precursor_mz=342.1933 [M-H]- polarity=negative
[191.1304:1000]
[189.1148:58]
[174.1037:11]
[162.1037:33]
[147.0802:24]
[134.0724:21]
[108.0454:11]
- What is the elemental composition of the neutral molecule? C18H25N5O2
- What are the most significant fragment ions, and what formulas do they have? 191.1304 C10H15N4-; 189.1148 C10H13N4-; 162.1037 C9H12N3-
- Substance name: 1-[4-(5-CYCLOPROPYL-4H-1,2,4-TRIAZOL-3-YL)PIPERIDIN-1-YL]-3-(3,5-DIMETHYL-1,2-OXAZOL-4-YL)PROPAN-1-ONE
- Resolved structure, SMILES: Cc1noc(C)c1CCC(=O)N1CCC(c2nc(C3CC3)n[nH]2)CC1
- Instrument: Orbitrap ID-X
- Which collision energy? NCE 60%
